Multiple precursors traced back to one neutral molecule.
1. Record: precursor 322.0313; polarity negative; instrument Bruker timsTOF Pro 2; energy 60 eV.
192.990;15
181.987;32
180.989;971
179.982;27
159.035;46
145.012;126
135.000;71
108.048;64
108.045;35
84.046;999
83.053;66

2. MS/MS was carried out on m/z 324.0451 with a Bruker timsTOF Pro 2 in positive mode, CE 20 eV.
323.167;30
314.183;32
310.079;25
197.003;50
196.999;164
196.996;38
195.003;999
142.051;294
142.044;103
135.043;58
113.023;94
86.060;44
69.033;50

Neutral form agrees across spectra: 323.0386 from 322.0313 as [M-H]-; 323.0378 from 324.0451 as [M+H]+.
Formula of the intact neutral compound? C15H14ClNO3S. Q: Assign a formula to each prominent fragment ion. from the [M+H]+ precursor, 195.003 C10H8ClS+, 142.051 C6H8NO3+, 113.023 C5H5O3+, 86.060 C4H8NO+, 69.033 C4H5O+. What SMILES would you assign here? Cc1c(CNC(=O)C2(C(=O)O)CC2)sc2ccc(Cl)cc12.
